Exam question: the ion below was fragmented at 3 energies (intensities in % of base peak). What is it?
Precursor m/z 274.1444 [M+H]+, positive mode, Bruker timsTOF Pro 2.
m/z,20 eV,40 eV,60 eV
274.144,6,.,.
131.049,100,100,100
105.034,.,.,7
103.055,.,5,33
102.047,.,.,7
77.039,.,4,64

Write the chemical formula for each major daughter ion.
131.049 C9H7O+; 103.055 C8H7+; 77.039 C6H5+
Composition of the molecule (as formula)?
C16H19NO3
Assigned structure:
CC1CC(C(=O)O)CCN1Cc1cc2ccccc2o1
